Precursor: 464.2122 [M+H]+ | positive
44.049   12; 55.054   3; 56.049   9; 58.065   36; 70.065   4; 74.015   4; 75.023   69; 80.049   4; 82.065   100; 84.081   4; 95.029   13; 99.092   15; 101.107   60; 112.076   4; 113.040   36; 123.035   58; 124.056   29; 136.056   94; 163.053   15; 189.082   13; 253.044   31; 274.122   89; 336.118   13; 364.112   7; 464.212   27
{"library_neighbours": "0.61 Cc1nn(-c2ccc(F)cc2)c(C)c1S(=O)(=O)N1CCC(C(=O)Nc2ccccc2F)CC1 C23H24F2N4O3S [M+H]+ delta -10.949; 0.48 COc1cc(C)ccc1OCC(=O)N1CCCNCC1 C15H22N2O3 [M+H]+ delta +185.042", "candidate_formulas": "C19H34ClF4N3OS (+0.4 ppm), C18H35F2NO8S (-0.5 ppm), C22H30FN5O3S (-0.9 ppm), C16H30ClN9O5 (-2.0 ppm); 87 CHNOPSFCl formulas within 5 ppm", "formula": "C22H30FN5O3S", "precursor_ion": "C22H31FN5O3S+", "fragments": "274.122 C11H20N3O3S+, 101.107 C5H13N2+, 82.065 C5H8N+, 75.023 C6H3+, 58.065 C3H8N+", "smiles": "Cc1nn(-c2ccc(F)cc2)c(C)c1S(=O)(=O)N1CCC(C(=O)N2CCN(C)CC2)CC1", "name": "1-(1-{[1-(4-FLUOROPHENYL)-3,5-DIMETHYL-1H-PYRAZOL-4-YL]SULFONYL}PIPERIDINE-4-CARBONYL)-4-METHYLPIPERAZINE", "instrument": "Orbitrap ID-X, MSn scans merged into one pseudo-MS2", "collision_energy": "NCE 20/30/40/60 merged"}
